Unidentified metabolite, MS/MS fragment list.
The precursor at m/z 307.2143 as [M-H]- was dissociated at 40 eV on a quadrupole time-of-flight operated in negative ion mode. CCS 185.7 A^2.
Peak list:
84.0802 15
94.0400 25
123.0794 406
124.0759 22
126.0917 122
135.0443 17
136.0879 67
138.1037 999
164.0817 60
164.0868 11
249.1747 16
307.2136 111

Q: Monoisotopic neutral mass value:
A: 308.2212
Q: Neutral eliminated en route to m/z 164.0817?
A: C8H17NO
Q: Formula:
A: C16H28N4O2
Q: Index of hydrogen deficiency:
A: 5
Q: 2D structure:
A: CCCc1cc(NC(=O)N2CC(C)(C)OC(C)(C)C2)n(C)n1
Q: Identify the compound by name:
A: 2,2,6,6-tetramethyl-N-(1-methyl-3-propyl-1H-pyrazol-5-yl)morpholine-4-carboxamide
